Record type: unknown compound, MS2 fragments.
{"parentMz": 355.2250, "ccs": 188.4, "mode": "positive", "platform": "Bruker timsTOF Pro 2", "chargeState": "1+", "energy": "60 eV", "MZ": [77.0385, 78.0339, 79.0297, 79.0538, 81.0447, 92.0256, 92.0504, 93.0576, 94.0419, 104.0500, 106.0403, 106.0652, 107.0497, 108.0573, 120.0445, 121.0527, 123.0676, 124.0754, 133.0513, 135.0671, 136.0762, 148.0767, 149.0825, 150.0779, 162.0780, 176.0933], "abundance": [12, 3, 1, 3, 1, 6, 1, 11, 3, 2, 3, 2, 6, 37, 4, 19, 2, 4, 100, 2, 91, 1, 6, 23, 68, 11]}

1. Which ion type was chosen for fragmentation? [M+H]+
2. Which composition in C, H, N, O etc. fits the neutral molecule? C19H26N6O
3. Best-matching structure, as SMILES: N(CC(Nc1cccc(OC)c1)C(C)(C)C)c1ncnc2c1cnn2C
